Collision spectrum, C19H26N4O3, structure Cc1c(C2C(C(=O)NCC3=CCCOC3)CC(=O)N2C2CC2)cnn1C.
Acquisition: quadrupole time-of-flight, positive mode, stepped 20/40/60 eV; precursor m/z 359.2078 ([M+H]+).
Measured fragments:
>30%: 246.1239 135.0923 302.1493 263.1396 124.0771 220.1447. 5-30%: 163.0872 161.0716.
Collision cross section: 185.8
